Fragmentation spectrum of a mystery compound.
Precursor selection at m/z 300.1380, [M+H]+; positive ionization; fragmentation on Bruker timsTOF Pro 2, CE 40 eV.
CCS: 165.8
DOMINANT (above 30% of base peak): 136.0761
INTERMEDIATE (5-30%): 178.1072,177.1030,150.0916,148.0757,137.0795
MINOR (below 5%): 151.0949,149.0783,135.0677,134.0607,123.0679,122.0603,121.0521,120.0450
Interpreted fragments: 177.1030 C10H13N2O+; 150.0916 C9H12NO+; 148.0757 C9H10NO+; 136.0761 C8H10NO+; 122.0603 C7H8NO+
What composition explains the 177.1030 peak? C10H13N2O+
Loss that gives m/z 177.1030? C3H9NO2S
Give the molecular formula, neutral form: C13H21N3O3S
Unsaturation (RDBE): 5
Functional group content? phenol, aniline nitrogen, sulfonamide, benzene ring, piperazine
Structure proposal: CCN(C)S(=O)(=O)N1CCN(c2cccc(O)c2)CC1
Known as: N-ethyl-4-(3-hydroxyphenyl)-N-methylpiperazine-1-sulfonamide
